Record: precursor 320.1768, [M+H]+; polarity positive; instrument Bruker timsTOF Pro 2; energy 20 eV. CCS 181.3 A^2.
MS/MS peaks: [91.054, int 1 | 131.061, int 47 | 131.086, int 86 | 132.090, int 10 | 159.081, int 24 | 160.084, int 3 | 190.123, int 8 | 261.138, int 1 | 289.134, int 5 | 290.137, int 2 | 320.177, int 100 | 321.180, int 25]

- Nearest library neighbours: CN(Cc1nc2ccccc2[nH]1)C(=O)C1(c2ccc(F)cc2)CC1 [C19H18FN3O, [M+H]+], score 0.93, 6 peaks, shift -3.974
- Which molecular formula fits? C20H21N3O
- Assign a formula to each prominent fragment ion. 159.081 C11H11O+; 131.086 C10H11+; 131.061 C8H7N2+
- Any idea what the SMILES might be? Cc1cccc(C2(C(=O)N(C)Cc3nc4ccccc4[nH]3)CC2)c1
